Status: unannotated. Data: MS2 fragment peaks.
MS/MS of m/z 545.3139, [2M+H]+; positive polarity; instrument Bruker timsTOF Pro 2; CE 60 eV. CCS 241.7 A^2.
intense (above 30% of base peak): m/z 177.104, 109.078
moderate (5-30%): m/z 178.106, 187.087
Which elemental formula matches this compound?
C16H20N2O2
Please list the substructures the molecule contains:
amide, benzene ring
Write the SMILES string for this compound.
C1(C(=O)Nc2cccc(NC(=O)C3CCCC3)c2)CC1
